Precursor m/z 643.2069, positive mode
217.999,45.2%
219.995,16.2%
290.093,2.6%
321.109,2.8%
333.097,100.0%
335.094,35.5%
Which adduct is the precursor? [2M+Na]+
Q: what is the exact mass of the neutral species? 310.1084
MolecularFormula: C15H19ClN2O3
Contained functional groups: alcohol; urea; benzene ring; aryl chloride
Suggested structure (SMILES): Cc1cc2c(cc1Cl)C1CC(C)(O2)N(CCCO)C(=O)N1
Instrument: Bruker timsTOF Pro 2
Energy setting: 20/40/60 eV combined
Collision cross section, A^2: 234.7
